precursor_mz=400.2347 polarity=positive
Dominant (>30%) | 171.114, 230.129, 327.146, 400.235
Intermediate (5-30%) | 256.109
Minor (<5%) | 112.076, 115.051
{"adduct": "[M+H]+", "candidate_formulas": "C21H29N5O3 (+1.0 ppm), C16H29F4N5O2 (+4.2 ppm), C18H33N5O3S (-7.5 ppm), C13H30FN7O6 (+8.2 ppm); 53 CHNOPSFCl formulas within 10 ppm", "formula": "C21H29N5O3", "fragments": "327.146 C17H19N4O3+; 256.109 C14H14N3O2+; 230.129 C13H16N3O+; 171.114 C8H15N2O2+; 115.051 C4H7N2O2+", "smiles": "CCC(C)NC(=O)CCNC(=O)N1CCC(c2nc(-c3ccccc3)no2)CC1", "instrument": "Bruker timsTOF Pro 2", "collision_energy": "20 eV", "ccs": "196.1"}
